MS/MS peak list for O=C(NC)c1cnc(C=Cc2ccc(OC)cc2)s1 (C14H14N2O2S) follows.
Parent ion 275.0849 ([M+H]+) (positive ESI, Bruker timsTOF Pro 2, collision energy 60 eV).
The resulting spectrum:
102.047 (2), 115.055 (2), 116.050 (4), 128.050 (3), 130.066 (5), 134.019 (5), 144.045 (3), 149.030 (4), 160.022 (3), 162.038 (3), 173.030 (19), 174.038 (100), 176.035 (7), 186.038 (10), 188.017 (3), 202.033 (10)
CCS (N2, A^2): 165.8
